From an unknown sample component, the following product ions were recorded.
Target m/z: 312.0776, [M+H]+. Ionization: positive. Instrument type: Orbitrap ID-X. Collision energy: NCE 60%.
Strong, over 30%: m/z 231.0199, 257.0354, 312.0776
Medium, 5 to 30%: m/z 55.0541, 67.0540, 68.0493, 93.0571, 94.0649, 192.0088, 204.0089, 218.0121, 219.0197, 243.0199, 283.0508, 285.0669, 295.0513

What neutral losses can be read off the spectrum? H3N (ammonia) to 295.0513
Provide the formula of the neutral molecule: C14H12F3N3S
Proposed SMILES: N#CC1CCN(c2nc3ccc(C(F)(F)F)cc3s2)CC1
